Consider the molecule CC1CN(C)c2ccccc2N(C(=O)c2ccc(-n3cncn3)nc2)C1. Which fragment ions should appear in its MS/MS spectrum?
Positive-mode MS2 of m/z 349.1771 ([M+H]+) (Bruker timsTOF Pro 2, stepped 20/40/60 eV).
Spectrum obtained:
strong (>30%): 133.0772 146.0361 173.0470 176.1318 349.1775
medium (5-30%): 91.0302 118.0413 119.0253 147.0929 175.1242
weak (<5%): 145.0519 146.0886 322.1672
CCS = 186.3
